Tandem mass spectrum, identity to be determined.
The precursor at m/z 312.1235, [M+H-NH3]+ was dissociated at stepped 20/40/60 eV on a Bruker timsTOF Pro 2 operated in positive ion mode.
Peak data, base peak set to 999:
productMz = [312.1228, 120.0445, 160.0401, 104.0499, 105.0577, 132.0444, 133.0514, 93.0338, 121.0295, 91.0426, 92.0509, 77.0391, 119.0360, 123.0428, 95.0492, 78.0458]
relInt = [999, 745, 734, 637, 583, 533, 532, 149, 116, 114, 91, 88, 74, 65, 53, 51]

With [M+H-NH3]+ as the ion type, we get M = 312.1235 + 16.0193 = 328.1428.
Even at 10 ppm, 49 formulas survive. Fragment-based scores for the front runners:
C11H20N8O2S -0.7 ppm, 100%
C18H20N2O4 +1.4 ppm, 100%
C15H21FN2O5 -2.1 ppm, 100%
C13H21ClN6O2 +4.0 ppm, 100%
Tie-break: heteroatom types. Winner C18H20N2O4 (+1.4 ppm, RDBE 10); runner-up C11H20N8O2S needs more element kinds.
Sub-formulas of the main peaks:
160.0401 C9H6NO2+, loss of C9H12O2
132.0444 C8H6NO+, loss of C10H12O3
121.0295 C7H5O2+, loss of C11H13NO2
120.0445 C7H6NO+, loss of C11H12O3
105.0577 C7H7N+, loss of C11H11O4
104.0499 C7H6N+, loss of C11H12O4
93.0338 C6H5O+, loss of C12H13NO3
92.0509 C6H6N+, loss of C12H12O4
91.0426 C6H5N+, loss of C12H13O4
Thus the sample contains 4-[2-(4-propoxyphenoxy)acetamido]benzamide (C18H20N2O4), drawn as CCCOc1ccc(OCC(=O)Nc2ccc(C(N)=O)cc2)cc1.
